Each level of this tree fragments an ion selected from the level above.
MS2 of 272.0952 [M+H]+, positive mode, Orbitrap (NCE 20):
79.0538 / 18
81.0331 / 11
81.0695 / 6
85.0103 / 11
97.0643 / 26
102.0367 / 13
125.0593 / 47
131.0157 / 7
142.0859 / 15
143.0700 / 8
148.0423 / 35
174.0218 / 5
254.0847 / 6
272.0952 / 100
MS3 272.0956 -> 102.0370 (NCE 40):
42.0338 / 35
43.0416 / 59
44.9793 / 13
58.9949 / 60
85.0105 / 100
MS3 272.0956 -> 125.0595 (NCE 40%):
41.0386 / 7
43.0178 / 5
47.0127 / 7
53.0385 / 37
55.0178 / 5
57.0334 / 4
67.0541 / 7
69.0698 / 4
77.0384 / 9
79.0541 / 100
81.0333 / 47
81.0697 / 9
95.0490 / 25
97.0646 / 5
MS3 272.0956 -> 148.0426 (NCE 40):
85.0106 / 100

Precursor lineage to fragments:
C12H18NO4S+ -(C8H10O4)-> C4H8NS+
C12H18NO4S+ -(C5H9NO2S)-> C7H9O2+
C12H18NO4S+ -(C7H8O2)-> C5H10NO2S+
FORMULA: C12H17NO4S
SMILES: O=C(O)C1CC(NC(=O)C2CC3CCC2O3)CS1
